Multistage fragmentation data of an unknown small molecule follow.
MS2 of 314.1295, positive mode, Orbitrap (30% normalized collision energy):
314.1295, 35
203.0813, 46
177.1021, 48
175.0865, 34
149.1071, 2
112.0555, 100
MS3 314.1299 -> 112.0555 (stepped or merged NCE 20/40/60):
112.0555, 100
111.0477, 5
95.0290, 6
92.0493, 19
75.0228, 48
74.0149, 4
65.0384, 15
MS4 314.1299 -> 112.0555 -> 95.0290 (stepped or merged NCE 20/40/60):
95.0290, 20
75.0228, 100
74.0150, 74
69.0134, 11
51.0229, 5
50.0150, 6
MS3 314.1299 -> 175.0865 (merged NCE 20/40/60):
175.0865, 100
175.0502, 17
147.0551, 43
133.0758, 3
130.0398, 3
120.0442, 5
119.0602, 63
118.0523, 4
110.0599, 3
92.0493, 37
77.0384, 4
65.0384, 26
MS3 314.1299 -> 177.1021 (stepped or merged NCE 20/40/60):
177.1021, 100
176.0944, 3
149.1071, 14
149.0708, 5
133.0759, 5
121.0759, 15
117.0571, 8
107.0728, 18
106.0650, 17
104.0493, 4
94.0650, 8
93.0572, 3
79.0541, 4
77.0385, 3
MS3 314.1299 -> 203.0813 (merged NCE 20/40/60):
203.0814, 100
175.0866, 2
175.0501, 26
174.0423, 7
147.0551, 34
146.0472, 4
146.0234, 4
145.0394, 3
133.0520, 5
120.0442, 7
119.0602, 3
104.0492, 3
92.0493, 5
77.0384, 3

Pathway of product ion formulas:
C17H17FN3O2+ -(C11H10N2O2)-> C6H7FN+ -(H3N)-> C6H4F+
C17H17FN3O2+ -(C7H6FNO)-> C10H11N2O+
C17H17FN3O2+ -(C7H4FNO)-> C10H13N2O+
C17H17FN3O2+ -(C6H6FN)-> C11H11N2O2+
Adduct: [M+H]+
Formula: C17H16FN3O2
Smiles: CCN1C(=O)Cc2cc(NC(=O)Nc3ccc(F)cc3)ccc21
